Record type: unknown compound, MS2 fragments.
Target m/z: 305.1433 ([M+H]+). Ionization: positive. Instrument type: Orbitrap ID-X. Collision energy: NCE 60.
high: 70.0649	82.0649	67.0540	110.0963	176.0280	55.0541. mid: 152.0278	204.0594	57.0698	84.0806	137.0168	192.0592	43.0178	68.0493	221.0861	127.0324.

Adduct [M+H]+ -> M = 305.1433 - 1.0073 = 304.1360 Da
A 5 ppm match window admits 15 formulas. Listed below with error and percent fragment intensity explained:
C15H20N4OS +0.8 ppm, 100%
C14H22ClFN2O2 +2.1 ppm, 85%
C12H18F2N4O3 +4.4 ppm, 94%
In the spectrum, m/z 137.0168 is attributed to C6H5N2S+ from C15H20N4OS, which C12H18F2N4O3 cannot reproduce.
Highest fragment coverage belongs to C15H20N4OS, which deviates by +0.8 ppm and has RDBE 8.
Identify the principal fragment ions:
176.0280 C8H6N3S+, loss of C7H15NO
152.0278 C6H6N3S+, loss of C9H15NO
110.0963 C7H12N+, loss of C8H9N3OS
82.0649 C5H8N+, loss of C10H13N3OS
70.0649 C4H8N+, loss of C11H13N3OS; pyrrolinium (proline/pyrrolidine immonium)
67.0540 C5H7+, loss of C10H14N4OS
55.0541 C4H7+, loss of C11H14N4OS
Annotated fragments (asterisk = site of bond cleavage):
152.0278 *Nc1nc2cnccc2s1
70.0649 *C1CCN(*)C1
Which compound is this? 1-(oxan-4-yl)-N-{[1,3]thiazolo[4,5-c]pyridin-2-yl}pyrrolidin-3-amine, C15H20N4OS, SMILES c1cc2sc(NC3CCN(C4CCOCC4)C3)nc2cn1.
Stereochemistry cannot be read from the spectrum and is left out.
